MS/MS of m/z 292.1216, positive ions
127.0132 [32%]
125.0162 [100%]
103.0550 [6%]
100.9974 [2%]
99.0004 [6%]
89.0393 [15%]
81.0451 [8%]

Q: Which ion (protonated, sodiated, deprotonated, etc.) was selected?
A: [M+H]+
Q: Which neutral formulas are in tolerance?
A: C8H17F4N5S (+0.8 ppm), C15H18ClN3O (+1.7 ppm), C13H23ClNO2P (-4.0 ppm), C13H14FN5O2 (+4.0 ppm); 30 CHNOPSFCl formulas within 10 ppm
Q: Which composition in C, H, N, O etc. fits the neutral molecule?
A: C15H18ClN3O
Q: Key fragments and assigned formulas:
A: 125.0162 C7H6Cl+; 89.0393 C7H5+; 81.0451 C4H5N2+
Q: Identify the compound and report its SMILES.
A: c1(CNC(=O)C(C)(C)Cc2cccc(Cl)c2)cc[nH]n1
Q: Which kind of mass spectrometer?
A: Bruker timsTOF Pro 2
Q: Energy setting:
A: 60 eV
Q: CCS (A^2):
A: 160.9
